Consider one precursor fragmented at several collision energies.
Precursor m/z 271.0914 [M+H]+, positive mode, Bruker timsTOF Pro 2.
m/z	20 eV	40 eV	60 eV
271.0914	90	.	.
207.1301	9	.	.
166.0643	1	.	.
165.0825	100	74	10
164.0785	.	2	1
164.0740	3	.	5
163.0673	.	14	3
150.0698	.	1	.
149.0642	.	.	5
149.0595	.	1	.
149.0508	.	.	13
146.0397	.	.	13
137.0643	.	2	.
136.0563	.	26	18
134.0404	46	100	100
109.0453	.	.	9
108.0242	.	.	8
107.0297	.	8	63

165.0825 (C9H10FN2+) is most intense at low collision energy but is overtaken by 134.0404 (C8H5FN+) at high collision energy.
FRAGMENTS: 165.0825 C9H10FN2+, 163.0673 C9H8FN2+, 149.0508 C8H6FN2+, 146.0397 C9H5FN+, 136.0563 C8H7FN+, 134.0404 C8H5FN+, 107.0297 C7H4F+
FORMULA: C12H15FN2O2S
SMILES: S(=O)(=O)(CCC)N(C)Cc1ccc(F)cc1C#N
NAME: N-[(2-cyano-4-fluorophenyl)methyl]-N-methylpropane-1-sulfonamide
